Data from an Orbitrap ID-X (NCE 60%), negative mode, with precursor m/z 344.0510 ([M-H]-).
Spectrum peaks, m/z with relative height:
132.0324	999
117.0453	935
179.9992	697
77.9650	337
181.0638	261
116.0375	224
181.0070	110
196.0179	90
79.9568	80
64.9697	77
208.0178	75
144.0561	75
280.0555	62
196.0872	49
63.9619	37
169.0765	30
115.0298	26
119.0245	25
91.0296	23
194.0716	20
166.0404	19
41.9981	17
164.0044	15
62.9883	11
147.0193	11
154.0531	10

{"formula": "C13H13F2N3O4S", "smiles": "O=C(O)C1CN(S(=O)(=O)c2c[nH]c3ncccc23)CCC1(F)F"}
